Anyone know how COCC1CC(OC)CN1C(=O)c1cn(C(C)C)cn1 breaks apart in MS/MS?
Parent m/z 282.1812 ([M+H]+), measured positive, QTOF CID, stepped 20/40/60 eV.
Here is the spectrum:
**+++, above 30% of base peak** 95.0250, 137.0717, 250.1558, 282.1816
**++, 5-30%** 208.1088
**+, below 5%** 114.0923, 155.0826, 218.1298
